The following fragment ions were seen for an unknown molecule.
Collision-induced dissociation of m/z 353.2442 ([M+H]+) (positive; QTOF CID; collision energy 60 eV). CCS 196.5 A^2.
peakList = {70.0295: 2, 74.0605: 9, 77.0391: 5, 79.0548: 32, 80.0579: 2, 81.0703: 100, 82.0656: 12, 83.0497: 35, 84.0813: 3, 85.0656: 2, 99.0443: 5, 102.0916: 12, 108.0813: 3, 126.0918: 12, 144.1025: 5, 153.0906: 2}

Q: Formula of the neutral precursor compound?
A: C19H32N2O4
Q: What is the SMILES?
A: CC(C)(C)C(=O)NC1CCC(C(=O)N2CCOC3(CCOC3)C2)CC1
